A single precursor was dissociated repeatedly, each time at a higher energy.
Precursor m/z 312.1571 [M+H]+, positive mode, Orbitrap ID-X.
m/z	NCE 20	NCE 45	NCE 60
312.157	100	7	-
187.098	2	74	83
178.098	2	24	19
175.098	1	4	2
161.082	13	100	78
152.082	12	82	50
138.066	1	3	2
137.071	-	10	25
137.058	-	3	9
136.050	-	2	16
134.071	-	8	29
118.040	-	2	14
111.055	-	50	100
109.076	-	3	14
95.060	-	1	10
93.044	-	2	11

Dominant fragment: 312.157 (C15H18N7O+) at low energy, 111.055 (C5H7N2O+) at high energy.
- From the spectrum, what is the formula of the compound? C15H17N7O
- Can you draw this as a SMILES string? c12ccnn1ccc(N1CCN(c3cc(OC)ncn3)CC1)n2
